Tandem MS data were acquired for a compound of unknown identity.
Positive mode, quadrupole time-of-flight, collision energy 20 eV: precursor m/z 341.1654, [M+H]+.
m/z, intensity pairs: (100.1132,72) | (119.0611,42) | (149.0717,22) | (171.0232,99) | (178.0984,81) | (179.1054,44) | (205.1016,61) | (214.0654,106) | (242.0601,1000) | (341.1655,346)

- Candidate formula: C15H24N4O3S
- What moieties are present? amide, sulfonamide, pyridine, piperidine
- Structure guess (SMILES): c1cc(C)cnc1NC(=O)CN(C)S(=O)(=O)N1CCCC(C)C1
